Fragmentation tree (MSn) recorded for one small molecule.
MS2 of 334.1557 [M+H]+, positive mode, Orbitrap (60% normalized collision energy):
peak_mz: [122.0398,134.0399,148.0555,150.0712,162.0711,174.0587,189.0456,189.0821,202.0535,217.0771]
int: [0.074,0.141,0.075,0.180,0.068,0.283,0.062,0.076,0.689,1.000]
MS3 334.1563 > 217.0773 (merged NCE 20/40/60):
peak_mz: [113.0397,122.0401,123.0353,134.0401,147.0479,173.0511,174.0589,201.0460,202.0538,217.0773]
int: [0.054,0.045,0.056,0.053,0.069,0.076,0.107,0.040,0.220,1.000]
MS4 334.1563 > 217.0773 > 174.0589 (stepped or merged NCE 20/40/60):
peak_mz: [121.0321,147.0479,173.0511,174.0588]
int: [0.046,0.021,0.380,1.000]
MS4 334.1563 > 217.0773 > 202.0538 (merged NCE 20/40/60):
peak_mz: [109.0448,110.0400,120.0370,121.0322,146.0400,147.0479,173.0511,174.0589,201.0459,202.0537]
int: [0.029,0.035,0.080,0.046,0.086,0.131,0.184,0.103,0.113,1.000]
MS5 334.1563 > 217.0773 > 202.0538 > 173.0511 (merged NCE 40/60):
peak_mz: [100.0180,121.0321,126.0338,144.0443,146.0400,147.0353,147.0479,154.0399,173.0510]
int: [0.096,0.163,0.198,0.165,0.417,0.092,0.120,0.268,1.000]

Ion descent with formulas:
C17H21FN3O3+ -(C5H11NO2)-> C12H10FN2O+ -(C2H3O)-> C10H7FN2+
C17H21FN3O3+ -(C5H11NO2)-> C12H10FN2O+ -(CH3)-> C11H7FN2O+ -(CHO)-> C10H6FN2+
formula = C17H20FN3O3
smiles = CCc1c(C(=O)NCC(C)CC(=O)O)cnn1-c1ccc(F)cc1
